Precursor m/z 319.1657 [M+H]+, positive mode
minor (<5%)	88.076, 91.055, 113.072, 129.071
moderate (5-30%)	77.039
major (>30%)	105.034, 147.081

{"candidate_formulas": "C17H28ClFS (0.0 ppm), C8H24FN6O4P (+1.1 ppm), C17H22N2O4 (+1.5 ppm); 34 CHNOPSFCl formulas within 10 ppm", "formula": "C17H22N2O4", "fragments": "147.081 C10H11O+, 105.034 C7H5O+, 77.039 C6H5+", "smiles": "COCCN1CN(C(=O)C2(c3ccccc3)CCCO2)CC1=O", "instrument": "Bruker timsTOF Pro 2", "collision_energy": "40 eV", "ccs": "174.8"}
